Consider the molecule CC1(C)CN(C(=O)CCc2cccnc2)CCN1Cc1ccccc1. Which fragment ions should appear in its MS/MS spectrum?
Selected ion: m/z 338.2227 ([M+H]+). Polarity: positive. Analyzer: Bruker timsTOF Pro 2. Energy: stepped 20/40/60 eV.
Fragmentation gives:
mz:231.149 int:100
mz:338.223 int:90
mz:91.055 int:78
mz:267.149 int:23
mz:106.065 int:14
mz:82.065 int:8
mz:98.097 int:8
mz:134.060 int:7
mz:124.076 int:5
mz:92.050 int:4
mz:205.134 int:4
mz:97.089 int:4
Ion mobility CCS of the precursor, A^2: 177.2
